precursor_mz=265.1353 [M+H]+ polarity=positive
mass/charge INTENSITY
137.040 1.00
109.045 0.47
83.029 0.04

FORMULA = C14H17FN2O2
DIAGNOSTIC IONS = 109.045 = fluorobenzyl
SMILES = Cc1cc(C(=O)N2CCOC3CNCC32)ccc1F
INSTRUMENT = Bruker timsTOF Pro 2
COLLISION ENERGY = 40 eV
CCS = 160.5
